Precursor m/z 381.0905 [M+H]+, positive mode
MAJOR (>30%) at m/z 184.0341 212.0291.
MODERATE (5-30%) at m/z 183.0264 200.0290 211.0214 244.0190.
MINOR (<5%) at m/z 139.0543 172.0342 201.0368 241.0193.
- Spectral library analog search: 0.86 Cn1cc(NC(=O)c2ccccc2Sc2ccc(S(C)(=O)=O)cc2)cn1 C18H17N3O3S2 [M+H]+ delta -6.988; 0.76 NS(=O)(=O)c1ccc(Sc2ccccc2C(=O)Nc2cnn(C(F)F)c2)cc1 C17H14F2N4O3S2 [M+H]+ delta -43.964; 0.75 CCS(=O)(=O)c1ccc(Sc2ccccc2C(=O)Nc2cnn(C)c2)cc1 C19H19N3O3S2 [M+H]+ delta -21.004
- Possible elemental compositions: C20H16N2O4S (+0.4 ppm), C18H18F2N2OS2 (+1.0 ppm), C10H18Cl2N10S (+4.9 ppm); 88 CHNOPSFCl formulas within 5 ppm
- Provide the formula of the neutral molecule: C20H16N2O4S
- Precursor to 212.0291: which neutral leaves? C7H9N2O3
- Record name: RN-18
- Predicted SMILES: COc1ccccc1NC(=O)c1ccccc1Sc1ccc([N+](=O)[O-])cc1
- MS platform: Orbitrap ID-X
- Energy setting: NCE 60
